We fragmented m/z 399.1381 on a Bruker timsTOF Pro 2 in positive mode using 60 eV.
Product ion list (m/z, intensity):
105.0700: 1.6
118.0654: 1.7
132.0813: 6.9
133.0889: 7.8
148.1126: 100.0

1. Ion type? [M+H]+
2. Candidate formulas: C18H23FN2O5S (-0.9 ppm), C21H22N2O4S (+2.0 ppm), C15H24F2N2O6S (-3.7 ppm), C12H19N10O4P (-5.1 ppm), C16H20ClFN6O3 (+9.7 ppm); 163 CHNOPSFCl formulas within 10 ppm
3. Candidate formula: C21H22N2O4S
4. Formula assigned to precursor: C21H23N2O4S+
5. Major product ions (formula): 148.1126 C10H14N+; 133.0889 C9H11N+; 132.0813 C9H10N+
6. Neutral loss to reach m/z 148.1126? C11H9NO4S
7. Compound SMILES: Cc1ccc(N2CCN(S(=O)(=O)c3ccc4oc(=O)ccc4c3)CC2)c(C)c1
